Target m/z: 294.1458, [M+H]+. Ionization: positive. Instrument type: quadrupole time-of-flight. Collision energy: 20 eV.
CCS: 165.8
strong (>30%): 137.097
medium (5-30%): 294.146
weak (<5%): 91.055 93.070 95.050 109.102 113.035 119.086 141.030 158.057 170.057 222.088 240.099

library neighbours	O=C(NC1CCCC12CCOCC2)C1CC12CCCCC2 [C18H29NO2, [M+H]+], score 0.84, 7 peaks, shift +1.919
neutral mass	293.1376
formula	C14H19N3O4
rdbe	7
groups	amide
smiles	Cc1nn(CC(=O)N2CC3(CCCO3)C2C2CC2)c(=O)o1
